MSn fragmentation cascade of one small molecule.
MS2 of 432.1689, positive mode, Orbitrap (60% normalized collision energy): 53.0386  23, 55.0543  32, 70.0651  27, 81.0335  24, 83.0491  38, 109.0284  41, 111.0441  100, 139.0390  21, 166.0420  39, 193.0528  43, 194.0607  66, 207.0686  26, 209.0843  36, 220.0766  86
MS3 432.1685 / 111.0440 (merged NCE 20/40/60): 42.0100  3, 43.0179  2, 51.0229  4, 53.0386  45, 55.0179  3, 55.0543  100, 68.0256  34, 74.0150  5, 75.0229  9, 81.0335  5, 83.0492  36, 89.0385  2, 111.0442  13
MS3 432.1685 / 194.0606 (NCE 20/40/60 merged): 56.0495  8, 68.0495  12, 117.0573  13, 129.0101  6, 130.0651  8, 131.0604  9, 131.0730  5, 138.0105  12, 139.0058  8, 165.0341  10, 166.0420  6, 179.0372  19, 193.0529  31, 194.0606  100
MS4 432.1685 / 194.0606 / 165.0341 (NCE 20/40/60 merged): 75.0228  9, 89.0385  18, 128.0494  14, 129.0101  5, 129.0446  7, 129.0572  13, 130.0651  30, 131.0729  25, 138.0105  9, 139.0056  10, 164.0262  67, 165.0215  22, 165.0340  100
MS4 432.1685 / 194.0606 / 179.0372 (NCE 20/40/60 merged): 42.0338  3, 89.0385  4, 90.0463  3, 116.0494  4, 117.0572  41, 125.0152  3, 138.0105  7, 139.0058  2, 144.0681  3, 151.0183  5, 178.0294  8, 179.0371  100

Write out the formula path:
C22H27ClN3O4+, minus C16H20ClN3O2 gives C6H7O2+
Question: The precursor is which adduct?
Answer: [M+H]+
Question: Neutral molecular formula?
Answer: C22H26ClN3O4
Question: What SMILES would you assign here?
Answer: O=C(COc1coc(CN2CCN(c3cccc(Cl)c3)CC2)cc1=O)N1CCCC1
